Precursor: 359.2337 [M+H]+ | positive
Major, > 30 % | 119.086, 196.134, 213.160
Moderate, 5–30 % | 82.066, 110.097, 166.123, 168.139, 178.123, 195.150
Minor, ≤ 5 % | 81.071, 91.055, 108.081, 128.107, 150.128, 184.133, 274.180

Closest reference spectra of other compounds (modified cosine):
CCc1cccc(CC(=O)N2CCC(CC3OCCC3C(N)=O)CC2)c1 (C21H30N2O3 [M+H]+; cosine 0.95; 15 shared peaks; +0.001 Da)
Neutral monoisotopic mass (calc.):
358.2256
Determine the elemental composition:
C21H30N2O3
Assign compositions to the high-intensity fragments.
213.160 C11H21N2O2+, 196.134 C11H18NO2+, 168.139 C10H18NO+, 119.086 C9H11+, 110.097 C7H12N+
Annotation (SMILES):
Cc1cc(C)cc(CC(=O)N2CCC(CC3OCCC3C(N)=O)CC2)c1
Which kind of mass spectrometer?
Bruker timsTOF Pro 2
Which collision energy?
40 eV
Collision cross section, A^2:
192.1
